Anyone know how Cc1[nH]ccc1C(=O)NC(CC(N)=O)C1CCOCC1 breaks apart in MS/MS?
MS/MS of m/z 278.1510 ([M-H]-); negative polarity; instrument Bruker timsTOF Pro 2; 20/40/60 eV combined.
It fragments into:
- >30%: 80.0508, 123.0563, 197.0933, 278.1513
- 5-30%: 105.0459, 155.0826, 219.1141
- <5%: 154.0879
Ion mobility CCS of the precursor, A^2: 171.3
